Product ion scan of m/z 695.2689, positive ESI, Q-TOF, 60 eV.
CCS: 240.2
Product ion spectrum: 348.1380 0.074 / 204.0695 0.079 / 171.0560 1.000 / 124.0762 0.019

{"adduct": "[2M+H]+", "formula": "C17H21N3O3S", "fragments": "204.0695 C8H14NO3S+; 171.0560 C10H7N2O+", "groups": "amide; sulfone; benzene ring; piperidine; pyrazole", "smiles": "CS(=O)(=O)CC1CCCN(C(=O)c2cnn(-c3ccccc3)c2)C1"}
